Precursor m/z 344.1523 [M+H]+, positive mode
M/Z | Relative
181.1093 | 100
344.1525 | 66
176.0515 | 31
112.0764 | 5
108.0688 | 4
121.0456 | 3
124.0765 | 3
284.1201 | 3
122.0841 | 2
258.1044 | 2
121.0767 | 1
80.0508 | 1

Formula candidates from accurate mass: C17H18FN5O2 (+1.7 ppm), C14H22ClF4N3 (+3.5 ppm), C10H23F2N7S2 (+7.5 ppm); 49 CHNOPSFCl formulas within 10 ppm. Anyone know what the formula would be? C17H18FN5O2. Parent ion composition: C17H19FN5O2+. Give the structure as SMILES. COC1CN(Cc2ncc(-c3cccc(F)c3)o2)CC1c1c[nH]nn1. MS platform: Bruker timsTOF Pro 2. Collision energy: 20 eV. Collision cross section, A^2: 184.9.
